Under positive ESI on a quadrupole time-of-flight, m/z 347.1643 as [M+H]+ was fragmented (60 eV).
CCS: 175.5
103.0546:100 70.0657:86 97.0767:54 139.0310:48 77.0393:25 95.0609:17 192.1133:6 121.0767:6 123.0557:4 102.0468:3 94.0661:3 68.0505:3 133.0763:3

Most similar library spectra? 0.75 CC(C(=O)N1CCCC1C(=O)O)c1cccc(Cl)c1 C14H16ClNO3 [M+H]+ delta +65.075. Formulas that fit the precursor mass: C16H22N6OS (-1.6 ppm), C18H23ClN4O (+2.8 ppm), C12H25ClF2N4O3 (-3.8 ppm), C18H22F4O2 (+4.1 ppm), C17H24F2O5 (-6.2 ppm); 64 CHNOPSFCl formulas within 10 ppm. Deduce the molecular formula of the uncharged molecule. C18H23ClN4O. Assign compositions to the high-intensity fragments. 139.0310 C8H8Cl+, 103.0546 C8H7+, 97.0767 C5H9N2+, 77.0393 C6H5+, 70.0657 C4H8N+. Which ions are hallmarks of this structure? 77.0393 = phenyl, 70.0657 = pyrrolinium (proline/pyrrolidine immonium). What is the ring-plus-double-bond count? 9. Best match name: (2S)-N-[(1R)-1-(4-chlorophenyl)ethyl]-2-[(1-methyl-1H-pyrazol-5-yl)methyl]pyrrolidine-1-carboxamide. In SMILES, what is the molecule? CC(NC(=O)N1CCCC1Cc1ccnn1C)c1ccc(Cl)cc1.
